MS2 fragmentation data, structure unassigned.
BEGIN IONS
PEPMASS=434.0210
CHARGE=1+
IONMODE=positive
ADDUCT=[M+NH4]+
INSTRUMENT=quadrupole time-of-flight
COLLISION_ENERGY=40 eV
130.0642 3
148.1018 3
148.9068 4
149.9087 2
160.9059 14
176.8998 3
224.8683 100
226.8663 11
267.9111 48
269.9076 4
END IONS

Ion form [M+NH4]+; neutral M computed as 434.0210 - 18.0338 = 415.9872.
Elemental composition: C15H17BrN2O3S2, +1.9 ppm, RDBE 8.
Observed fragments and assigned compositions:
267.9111 C6H7BrNO2S2+, loss of C9H14N2O
224.8683 C4H2BrO2S2+, loss of C11H19N3O
160.9059 C4H2BrS+, loss of C11H19N3O3S
Fragments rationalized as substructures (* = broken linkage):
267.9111 *CN(C)S(=O)(=O)c1ccc(Br)s1
224.8683 *S(=O)(=O)c1ccc(Br)s1
160.9059 *c1ccc(Br)s1
We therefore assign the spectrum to CCc1ccccc1NC(=O)CN(C)S(=O)(=O)c1ccc(Br)s1, a compound of formula C15H17BrN2O3S2.
